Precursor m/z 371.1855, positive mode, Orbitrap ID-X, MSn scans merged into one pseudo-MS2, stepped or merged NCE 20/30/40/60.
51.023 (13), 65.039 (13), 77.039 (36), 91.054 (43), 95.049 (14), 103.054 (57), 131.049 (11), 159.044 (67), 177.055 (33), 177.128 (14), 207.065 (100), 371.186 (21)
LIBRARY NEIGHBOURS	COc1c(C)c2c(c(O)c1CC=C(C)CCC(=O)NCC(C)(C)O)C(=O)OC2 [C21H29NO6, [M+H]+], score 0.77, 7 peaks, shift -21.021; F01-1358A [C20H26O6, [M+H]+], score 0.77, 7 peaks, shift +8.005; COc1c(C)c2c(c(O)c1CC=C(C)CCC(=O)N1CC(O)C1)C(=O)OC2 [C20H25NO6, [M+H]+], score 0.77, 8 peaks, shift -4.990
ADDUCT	[M+H-H2O]+
FORMULA	C22H28O6
DIAGNOSTIC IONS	91.054 = benzyl/tropylium; 77.039 = phenyl
CLASS	Lipids and lipid-like molecules > Prenol lipids > Terpene lactones
SMILES	C1OC(=O)c2c(O)c(CC=C(C)CCC=C(C)CCC(=O)O)c(OC)c(C)c21
NAME	Mycophenolic acid IV
